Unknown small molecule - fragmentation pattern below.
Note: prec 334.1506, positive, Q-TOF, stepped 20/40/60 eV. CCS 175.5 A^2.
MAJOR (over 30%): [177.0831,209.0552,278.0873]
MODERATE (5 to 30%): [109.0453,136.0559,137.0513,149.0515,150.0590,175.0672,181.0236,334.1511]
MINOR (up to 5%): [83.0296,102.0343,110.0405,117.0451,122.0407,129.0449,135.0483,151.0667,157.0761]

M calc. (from [M+H]+): 334.1506 - 1.0073 = 333.1433 Da
Formula: C16H20FN5S, +2.9 ppm, RDBE 9 (one of 43 candidates at 10 ppm).
Going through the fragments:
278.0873 C12H13FN5S+, loss of butene (C4H8)
209.0552 C10H10FN2S+, loss of C6H11N3
177.0831 C10H10FN2+, loss of C6H11N3S
175.0672 C10H8FN2+, loss of C6H13N3S
150.0590 C8H7FN2+, loss of C8H14N3S
149.0515 C8H6FN2+, loss of C8H15N3S
109.0453 C7H6F+, loss of C9H15N5S; fluorobenzyl
Substructures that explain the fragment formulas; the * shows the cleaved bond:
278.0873 *n1cnnc1SCc1nc2c(F)cccc2n1CC
209.0552 *SCc1nc2c(F)cccc2n1CC
177.0831 *Cc1nc2c(F)cccc2n1CC
175.0672 *Cc1nc2c(F)cccc2n1CC
Result: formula C16H20FN5S, SMILES CCn1c(CSc2nncn2C(C)(C)C)nc2c(F)cccc21
